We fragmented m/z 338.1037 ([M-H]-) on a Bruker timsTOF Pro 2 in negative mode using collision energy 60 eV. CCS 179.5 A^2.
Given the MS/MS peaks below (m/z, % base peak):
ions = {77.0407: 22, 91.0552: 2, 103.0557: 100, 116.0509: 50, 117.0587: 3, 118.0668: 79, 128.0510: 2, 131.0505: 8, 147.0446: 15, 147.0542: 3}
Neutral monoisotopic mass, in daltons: 339.1107
Precursor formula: C19H16NO5-
For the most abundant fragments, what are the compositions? 147.0542 C5H9NO4-, 147.0446 C9H7O2-, 131.0505 C9H7O-, 118.0668 C8H8N-, 116.0509 C8H6N-, 103.0557 C8H7-, 77.0407 C6H5-
What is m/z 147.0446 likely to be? C9H7O2-
What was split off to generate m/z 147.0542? C14H7O
Identify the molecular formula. C19H17NO5
What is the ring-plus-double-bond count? 12
Groups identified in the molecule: carboxylic acid; lactone; amide; benzene ring
Proposed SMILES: O=C(CC1OC(=O)c2ccccc21)NC(Cc1ccccc1)C(=O)O
